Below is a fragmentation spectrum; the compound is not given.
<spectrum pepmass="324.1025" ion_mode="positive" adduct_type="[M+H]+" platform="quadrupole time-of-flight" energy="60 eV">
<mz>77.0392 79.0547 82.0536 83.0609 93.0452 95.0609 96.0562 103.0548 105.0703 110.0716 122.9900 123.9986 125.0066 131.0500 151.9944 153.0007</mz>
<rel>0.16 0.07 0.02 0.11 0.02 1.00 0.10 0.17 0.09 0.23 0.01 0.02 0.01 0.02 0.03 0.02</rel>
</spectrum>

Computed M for [M+H]+: 324.1025 - 1.0073 = 323.0952
Mass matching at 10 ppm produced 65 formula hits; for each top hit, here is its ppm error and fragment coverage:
C11H18FN3O5S +0.3 ppm, 100%
C9H12F3N7O3 -0.5 ppm, 100%
C14H17N3O4S +3.9 ppm, 100%
Fragments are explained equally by C14H17N3O4S and C9H12F3N7O3; identified formula C14H17N3O4S (+3.9 ppm, RDBE 8).
Fragment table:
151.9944 C7H4O2S+, loss of C7H14N3O2
110.0716 C5H8N3+, loss of C9H10O4S
105.0703 C8H9+, loss of C6H9N3O4S
103.0548 C8H7+, loss of C6H11N3O4S
96.0562 C4H6N3+, loss of C10H12O4S
95.0609 C5H7N2+, loss of C9H11NO4S
83.0609 C4H7N2+, loss of C10H11NO4S
79.0547 C6H7+, loss of C8H11N3O4S
77.0392 C6H5+, loss of C8H13N3O4S; phenyl
The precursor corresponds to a C14H17N3O4S species with structure CCc1ccc(C(=O)O)cc1S(=O)(=O)NCc1cnn(C)c1.
